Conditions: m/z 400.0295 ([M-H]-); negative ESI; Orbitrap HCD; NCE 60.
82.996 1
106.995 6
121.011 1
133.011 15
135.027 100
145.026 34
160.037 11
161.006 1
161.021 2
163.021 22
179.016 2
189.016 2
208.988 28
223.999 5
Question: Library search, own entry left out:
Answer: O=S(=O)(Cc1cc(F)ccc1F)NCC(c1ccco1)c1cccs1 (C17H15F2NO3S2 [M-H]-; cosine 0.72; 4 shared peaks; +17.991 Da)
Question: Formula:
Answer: C17H14F3NO3S2
Question: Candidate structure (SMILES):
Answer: O=S(=O)(NCC(c1ccsc1)c1ccco1)c1cccc(C(F)(F)F)c1
